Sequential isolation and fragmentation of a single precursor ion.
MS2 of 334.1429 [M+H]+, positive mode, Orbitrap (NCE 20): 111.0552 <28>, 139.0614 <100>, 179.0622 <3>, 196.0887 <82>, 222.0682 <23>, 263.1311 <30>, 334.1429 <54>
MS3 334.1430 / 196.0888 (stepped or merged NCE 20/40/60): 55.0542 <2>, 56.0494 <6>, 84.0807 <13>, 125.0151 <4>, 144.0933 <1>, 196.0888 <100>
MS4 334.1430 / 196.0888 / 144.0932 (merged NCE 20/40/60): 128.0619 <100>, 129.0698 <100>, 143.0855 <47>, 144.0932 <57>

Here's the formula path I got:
C16H21ClN5O+, minus C5H6N4O gives C11H15ClN+, minus ClH3N gives C11H12+
1. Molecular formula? C16H20ClN5O
2. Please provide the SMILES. Cc1c(NC(=O)N2CCC(c3ccc(Cl)cc3)CC2)nnn1C
